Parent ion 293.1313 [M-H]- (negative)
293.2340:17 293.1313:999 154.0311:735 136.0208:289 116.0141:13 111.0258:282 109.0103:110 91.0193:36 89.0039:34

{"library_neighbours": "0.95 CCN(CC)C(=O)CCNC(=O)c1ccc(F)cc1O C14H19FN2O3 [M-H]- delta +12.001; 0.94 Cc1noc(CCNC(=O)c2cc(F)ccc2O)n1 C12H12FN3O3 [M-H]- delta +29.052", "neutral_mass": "294.1380", "candidate_formulas": "C8H19FN8OS (-0.3 ppm), C15H19FN2O3 (+2.1 ppm), C14H24ClFO3 (-4.2 ppm); 25 CHNOPSFCl formulas within 10 ppm", "formula": "C15H19FN2O3", "fragments": "154.0311 C7H5FNO2-, 136.0208 C7H3FNO-, 111.0258 C6H4FO-", "smiles": "C(=O)(CCNC(=O)c1ccc(F)cc1O)NC1CCCC1", "name": "N-cyclopentyl-3-[(4-fluoro-2-hydroxyphenyl)formamido]propanamide", "instrument": "Bruker timsTOF Pro 2", "collision_energy": "20/40/60 eV combined", "ccs": "166.5"}
